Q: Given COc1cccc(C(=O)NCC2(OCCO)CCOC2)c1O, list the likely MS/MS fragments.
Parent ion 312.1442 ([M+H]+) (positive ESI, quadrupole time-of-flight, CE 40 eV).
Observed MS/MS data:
151.0397 100 C8H7O3+
136.0168 7
108.0206 5 C6H4O2+
100.0755 3 C5H10NO+
95.0495 2 C6H7O+
93.0338 5 C6H5O+
83.0490 28 C5H7O+
82.0644 4 C5H8N+
